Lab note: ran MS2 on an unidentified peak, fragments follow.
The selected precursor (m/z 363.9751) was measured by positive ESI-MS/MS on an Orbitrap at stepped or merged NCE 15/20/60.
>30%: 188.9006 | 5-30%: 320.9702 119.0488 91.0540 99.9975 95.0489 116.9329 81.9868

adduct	[M+H]+
formula	C14H10BrN3O2S
smiles	Cc1ccc(-c2nnc(NC(=O)c3ccc(Br)s3)o2)cc1
name	KKL-10
